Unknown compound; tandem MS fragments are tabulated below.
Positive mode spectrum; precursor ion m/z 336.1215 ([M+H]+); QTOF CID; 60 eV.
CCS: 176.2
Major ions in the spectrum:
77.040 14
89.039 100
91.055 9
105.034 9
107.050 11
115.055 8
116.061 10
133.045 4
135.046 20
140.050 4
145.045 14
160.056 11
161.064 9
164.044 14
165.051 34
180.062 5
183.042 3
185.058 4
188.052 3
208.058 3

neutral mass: 335.1133
precursor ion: C18H17F3NO2+
fragments: 180.062 C10H8F2N+, 165.051 C10H7F2+, 164.044 C10H6F2+, 161.064 C10H8FN+, 135.046 C8H7O2+, 133.045 C9H6F+, 116.061 C9H8+, 107.050 C7H7O+
formula: C18H16F3NO2
rdbe: 10
groups: amide; alcohol; benzene ring; trifluoromethyl
smiles: O=C(c1cccc(CO)c1)N1CCc2c(cccc2C(F)(F)F)C1
